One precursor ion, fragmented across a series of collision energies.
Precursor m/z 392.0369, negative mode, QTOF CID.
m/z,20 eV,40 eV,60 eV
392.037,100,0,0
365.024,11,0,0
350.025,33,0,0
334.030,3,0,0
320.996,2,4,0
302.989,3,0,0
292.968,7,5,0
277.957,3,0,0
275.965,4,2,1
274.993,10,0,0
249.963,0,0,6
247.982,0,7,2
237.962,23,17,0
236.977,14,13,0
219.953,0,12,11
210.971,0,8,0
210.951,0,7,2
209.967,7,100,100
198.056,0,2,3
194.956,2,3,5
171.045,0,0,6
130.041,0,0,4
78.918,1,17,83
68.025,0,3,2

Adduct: [M-H]-
Formula: C15H16BrN5O3
Smiles: CC(=O)N1CC(OCC(=O)Nc2cc(Br)ccc2-n2cncn2)C1
